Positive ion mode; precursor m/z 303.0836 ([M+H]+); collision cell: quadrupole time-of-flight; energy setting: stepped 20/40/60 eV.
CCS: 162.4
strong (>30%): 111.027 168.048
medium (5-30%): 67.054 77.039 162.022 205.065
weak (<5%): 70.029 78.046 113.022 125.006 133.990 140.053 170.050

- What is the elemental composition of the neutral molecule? C12H18N2O3S2
- Which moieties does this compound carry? urea; thiophene
- SMILES: CN(CCc1cccs1)C(=O)N1CCS(=O)(=O)CC1
